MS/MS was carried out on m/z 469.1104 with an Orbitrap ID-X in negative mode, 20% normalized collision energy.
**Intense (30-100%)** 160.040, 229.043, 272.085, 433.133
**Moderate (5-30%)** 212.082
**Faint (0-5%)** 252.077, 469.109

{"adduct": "[M+Cl]-", "neutral_mass": "434.1413", "precursor_ion": "C23H22ClN4O3S-", "fragments": "433.133 C23H21N4O3S-", "neutral_losses": "ClH (hydrogen chloride) to 433.133", "formula": "C23H22N4O3S", "rdbe": "15", "groups": "amide; thioether; benzene ring; pyridine", "name": "N-PHENYL-6-({2-[2-(PHENYLFORMAMIDO)ACETAMIDO]ETHYL}SULFANYL)PYRIDINE-3-CARBOXAMIDE", "smiles": "O=C(CNC(=O)c1ccccc1)NCCSc1ccc(C(=O)Nc2ccccc2)cn1"}
